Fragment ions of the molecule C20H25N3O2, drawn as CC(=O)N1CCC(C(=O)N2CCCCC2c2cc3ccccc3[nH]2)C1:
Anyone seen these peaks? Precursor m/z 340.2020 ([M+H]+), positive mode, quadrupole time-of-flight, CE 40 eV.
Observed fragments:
184.113(100) (C13H14N+)
98.060(64) (C5H8NO+)
70.065(32) (C4H8N+)
130.065(21) (C9H8N+)
84.081(21) (C5H10N+)
156.081(17) (C11H10N+)
169.090(11) (C12H11N+)
182.097(8) (C13H12N+)
143.074(5) (C10H9N+)
140.071(5) (C7H10NO2+)
167.119(5) (C9H15N2O+)
159.043(3)
112.076(3) (C6H10NO+)
168.082(3) (C12H10N+)
181.134(2) (C10H17N2O+)
CCS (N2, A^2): 177.4
